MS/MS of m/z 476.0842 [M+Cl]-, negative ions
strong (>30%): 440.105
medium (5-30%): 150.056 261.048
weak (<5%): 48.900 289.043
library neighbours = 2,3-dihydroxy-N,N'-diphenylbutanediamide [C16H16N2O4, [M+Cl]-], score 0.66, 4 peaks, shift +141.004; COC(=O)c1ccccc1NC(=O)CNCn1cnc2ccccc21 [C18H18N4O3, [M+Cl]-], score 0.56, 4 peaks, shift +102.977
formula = C19H18F3N3O6
class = Anilides
groups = amide; alcohol; nitro; benzene ring; trifluoromethyl
name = Andarine
smiles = CC(=O)Nc1ccc(OCC(C)(O)C(=O)Nc2ccc([N+](=O)[O-])c(C(F)(F)F)c2)cc1
instrument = Orbitrap ID-X
collision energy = NCE 20
